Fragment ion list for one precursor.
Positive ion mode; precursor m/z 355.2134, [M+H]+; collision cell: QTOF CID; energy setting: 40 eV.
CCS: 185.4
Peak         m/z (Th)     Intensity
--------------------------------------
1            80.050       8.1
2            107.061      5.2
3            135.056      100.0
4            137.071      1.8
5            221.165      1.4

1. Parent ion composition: C20H27N4O2+
2. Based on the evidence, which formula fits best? C20H26N4O2
3. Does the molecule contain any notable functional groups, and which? amide, methoxy, aniline nitrogen, benzene ring, pyridine
4. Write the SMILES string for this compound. CNc1ccc(C(=O)N2CCN(c3ccccc3OC)CCC2C)cn1
